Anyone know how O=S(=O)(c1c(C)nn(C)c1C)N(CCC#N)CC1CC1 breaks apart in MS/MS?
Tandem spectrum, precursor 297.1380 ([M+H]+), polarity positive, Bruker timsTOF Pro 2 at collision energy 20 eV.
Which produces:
	173.038   100 <C6H9N2O2S+>
	175.035   7
	202.065   11 <C7H12N3O2S+>
	243.092   5 <C9H15N4O2S+>
	256.111   10 <C11H18N3O2S+>
	297.139   48 <C13H21N4O2S+>
CCS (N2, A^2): 162.9
